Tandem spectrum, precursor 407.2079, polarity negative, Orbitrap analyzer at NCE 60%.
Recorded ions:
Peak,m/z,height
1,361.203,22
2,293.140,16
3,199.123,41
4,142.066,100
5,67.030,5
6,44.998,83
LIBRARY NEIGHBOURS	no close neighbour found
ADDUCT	[M+HCOO]-
CANDIDATE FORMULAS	C15H23FN10 (+1.6 ppm), C22H26N4O (-2.7 ppm), C15H31N4O4P (+3.9 ppm), C22H31FOS (+4.8 ppm); 19 CHNOPSFCl formulas within 5 ppm
FORMULA	C22H26N4O
SMILES	O=C(c1ccnn1C1CCCC1)N1CCC(c2c[nH]c3ccccc23)CC1
